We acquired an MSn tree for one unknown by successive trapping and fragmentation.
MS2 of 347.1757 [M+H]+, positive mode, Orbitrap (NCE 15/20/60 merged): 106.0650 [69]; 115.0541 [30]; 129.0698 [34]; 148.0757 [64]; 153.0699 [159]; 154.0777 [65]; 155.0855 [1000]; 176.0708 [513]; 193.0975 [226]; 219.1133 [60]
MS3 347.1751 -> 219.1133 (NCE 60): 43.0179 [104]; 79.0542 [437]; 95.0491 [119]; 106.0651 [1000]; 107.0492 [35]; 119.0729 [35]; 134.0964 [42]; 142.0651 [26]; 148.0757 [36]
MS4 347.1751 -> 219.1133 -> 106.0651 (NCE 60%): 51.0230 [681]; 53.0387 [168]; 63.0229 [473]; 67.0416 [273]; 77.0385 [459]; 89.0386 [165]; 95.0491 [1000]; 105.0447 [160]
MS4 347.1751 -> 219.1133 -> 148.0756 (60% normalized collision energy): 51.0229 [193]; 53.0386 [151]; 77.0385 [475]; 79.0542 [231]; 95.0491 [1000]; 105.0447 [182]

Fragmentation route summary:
C22H23N2O2+ -(C10H8)-> C12H15N2O2+ -(C5H7NO2)-> C7H8N+
C22H23N2O2+ -(C10H8)-> C12H15N2O2+ -(C3H5NO)-> C9H10NO+
Formula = C22H22N2O2
Smiles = CC(=O)Nc1ccc(C)c(C(=O)NC(C)c2cccc3ccccc23)c1
Name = PLpro inhibitor
